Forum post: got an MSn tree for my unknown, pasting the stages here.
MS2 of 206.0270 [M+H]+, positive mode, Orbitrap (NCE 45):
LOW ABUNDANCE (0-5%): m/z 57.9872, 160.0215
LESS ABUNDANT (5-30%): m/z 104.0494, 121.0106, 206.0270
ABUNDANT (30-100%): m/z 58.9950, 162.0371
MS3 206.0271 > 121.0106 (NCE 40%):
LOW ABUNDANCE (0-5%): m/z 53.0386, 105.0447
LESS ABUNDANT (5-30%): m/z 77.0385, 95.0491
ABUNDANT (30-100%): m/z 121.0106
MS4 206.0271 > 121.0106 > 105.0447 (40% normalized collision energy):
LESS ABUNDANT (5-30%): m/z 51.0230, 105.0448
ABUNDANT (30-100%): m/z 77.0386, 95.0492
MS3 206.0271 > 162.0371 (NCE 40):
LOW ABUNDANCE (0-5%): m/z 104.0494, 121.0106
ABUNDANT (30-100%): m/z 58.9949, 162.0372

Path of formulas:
C10H8NO2S+ -(CO2)-> C9H8NS+
Formula	C10H7NO2S
Smiles	O=C(O)c1cnc(-c2ccccc2)s1
